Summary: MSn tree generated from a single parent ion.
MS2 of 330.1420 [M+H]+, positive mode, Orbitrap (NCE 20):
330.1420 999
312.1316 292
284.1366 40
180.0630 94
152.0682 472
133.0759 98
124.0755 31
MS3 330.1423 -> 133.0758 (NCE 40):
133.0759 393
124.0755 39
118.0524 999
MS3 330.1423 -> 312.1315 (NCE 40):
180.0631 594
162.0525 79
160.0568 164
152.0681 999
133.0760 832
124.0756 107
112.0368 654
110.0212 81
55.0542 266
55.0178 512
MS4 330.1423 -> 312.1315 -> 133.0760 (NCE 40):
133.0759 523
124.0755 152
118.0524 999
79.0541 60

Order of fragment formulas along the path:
C15H19F3N3O2+ -(C7H10F3NO2)-> C8H9N2+
C15H19F3N3O2+ -(H2O)-> C15H17F3N3O+ -(C7H8F3NO)-> C8H9N2+
Neutral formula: C15H18F3N3O2
Elucidated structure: CCc1ccnc(C(=O)NC2CCCN(CC(F)(F)F)C2=O)c1
